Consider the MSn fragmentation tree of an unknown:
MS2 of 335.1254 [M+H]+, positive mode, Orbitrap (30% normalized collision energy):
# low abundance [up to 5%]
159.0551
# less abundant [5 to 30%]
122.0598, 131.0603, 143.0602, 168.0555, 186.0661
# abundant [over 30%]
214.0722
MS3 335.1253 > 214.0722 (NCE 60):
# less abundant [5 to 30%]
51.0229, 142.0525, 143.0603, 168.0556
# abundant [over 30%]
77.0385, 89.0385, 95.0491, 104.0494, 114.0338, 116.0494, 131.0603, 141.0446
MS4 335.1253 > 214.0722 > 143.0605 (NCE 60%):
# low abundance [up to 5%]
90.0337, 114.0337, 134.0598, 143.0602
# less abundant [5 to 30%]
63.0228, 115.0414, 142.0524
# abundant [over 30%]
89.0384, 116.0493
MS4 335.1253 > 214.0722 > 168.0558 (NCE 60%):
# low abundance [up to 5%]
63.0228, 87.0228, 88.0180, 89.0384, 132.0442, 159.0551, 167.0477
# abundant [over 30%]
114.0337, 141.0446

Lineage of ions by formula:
C17H15N6O2+ -(C7H7NO)-> C10H8N5O+ -(H2N2O)-> C10H6N3+
1. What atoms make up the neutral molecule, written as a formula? C17H14N6O2
2. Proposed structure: O=c1c2nnn(-c3ccccc3)c2ncn1Cc1cnoc1C1CC1
